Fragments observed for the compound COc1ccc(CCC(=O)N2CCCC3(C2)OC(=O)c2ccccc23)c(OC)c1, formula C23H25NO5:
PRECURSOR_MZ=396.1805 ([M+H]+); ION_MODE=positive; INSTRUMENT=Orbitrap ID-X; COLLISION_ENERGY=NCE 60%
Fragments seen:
Dominant, over 30% | 151.075 [C9H11O2+],158.060 [C10H8NO+],186.091 [C12H12NO+]
Intermediate, 5 to 30% | 121.064 [C8H9O+],139.075 [C8H11O2+],168.081 [C12H10N+],204.102 [C12H14NO2+]
Minor, up to 5% | 70.065 [C4H8N+],91.054 [C7H7+],157.064 [C11H9O+]
